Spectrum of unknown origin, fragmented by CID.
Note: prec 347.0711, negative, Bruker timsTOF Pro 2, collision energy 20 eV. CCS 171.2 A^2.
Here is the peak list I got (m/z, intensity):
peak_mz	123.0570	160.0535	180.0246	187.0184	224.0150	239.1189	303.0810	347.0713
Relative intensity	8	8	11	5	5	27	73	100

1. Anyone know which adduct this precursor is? [M-H]-
2. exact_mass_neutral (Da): 348.0780
3. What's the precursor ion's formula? C16H15N2O5S-
4. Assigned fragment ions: 303.0810 C15H15N2O3S-; 180.0246 C9H8O2S-; 160.0535 C10H8O2-
5. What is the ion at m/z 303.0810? C15H15N2O3S-
6. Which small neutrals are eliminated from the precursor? CO2 (carbon dioxide) to 303.0810
7. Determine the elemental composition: C16H16N2O5S
8. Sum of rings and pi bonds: 10
9. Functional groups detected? carboxylic acid; aniline nitrogen; sulfonamide; benzene ring; pyridine
10. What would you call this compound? 7-[(1-methyl-2-oxo-1,2-dihydropyridin-3-yl)sulfamoyl]-2,3-dihydro-1H-indene-5-carboxylic acid
11. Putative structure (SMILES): Cn1cccc(NS(=O)(=O)c2cc(C(=O)O)cc3c2CCC3)c1=O
